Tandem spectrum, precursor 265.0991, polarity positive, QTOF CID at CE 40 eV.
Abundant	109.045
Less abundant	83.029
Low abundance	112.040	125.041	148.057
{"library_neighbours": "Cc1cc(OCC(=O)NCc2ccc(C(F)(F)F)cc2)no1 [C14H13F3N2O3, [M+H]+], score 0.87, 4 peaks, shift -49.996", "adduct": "[M+H]+", "neutral_mass": "264.0910", "formula": "C13H13FN2O3", "fragments": "109.045 C7H6F+", "diagnostic_ions": "109.045 = fluorobenzyl", "smiles": "c1(C)cc(OCC(=O)NCc2ccccc2F)no1"}
